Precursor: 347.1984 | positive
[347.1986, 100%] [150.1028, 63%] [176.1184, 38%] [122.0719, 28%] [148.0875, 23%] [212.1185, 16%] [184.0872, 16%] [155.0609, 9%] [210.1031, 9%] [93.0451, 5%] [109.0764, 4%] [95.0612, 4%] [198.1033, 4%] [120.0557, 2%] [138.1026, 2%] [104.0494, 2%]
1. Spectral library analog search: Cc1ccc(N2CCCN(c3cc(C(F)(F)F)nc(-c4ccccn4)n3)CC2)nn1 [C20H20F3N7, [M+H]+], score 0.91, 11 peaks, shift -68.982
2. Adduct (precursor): [M+H]+
3. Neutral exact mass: 346.1906
4. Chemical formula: C20H22N6
5. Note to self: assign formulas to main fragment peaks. 212.1185 C13H14N3+; 210.1031 C13H12N3+; 184.0872 C11H10N3+; 176.1184 C10H14N3+; 155.0609 C10H7N2+; 150.1028 C8H12N3+; 148.0875 C8H10N3+; 122.0719 C6H8N3+
6. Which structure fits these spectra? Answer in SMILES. Cc1ccc(N2CCCN(c3ccnc(-c4ccccc4)n3)CC2)nn1
7. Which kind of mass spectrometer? Bruker timsTOF Pro 2
8. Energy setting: stepped 20/40/60 eV
9. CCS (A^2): 177.2
